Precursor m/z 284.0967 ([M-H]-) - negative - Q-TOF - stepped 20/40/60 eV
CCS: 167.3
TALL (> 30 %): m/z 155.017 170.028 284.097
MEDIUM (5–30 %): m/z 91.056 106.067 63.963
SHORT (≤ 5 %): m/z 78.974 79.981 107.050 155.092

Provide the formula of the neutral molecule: C13H19NO4S. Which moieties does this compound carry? carboxylic acid; sulfonamide; benzene ring. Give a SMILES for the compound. Cc1ccc(S(=O)(=O)NC(CC(C)C)C(=O)O)cc1.
